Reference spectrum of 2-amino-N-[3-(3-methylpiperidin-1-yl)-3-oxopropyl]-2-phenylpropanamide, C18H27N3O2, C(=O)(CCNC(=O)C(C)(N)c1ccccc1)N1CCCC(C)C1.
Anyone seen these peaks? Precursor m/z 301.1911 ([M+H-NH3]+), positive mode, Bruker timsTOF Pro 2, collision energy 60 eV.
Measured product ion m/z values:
77.039=242 (C6H5+)
100.112=70 (C6H14N+)
103.055=1000 (C8H7+)
120.081=28 (C8H10N+)
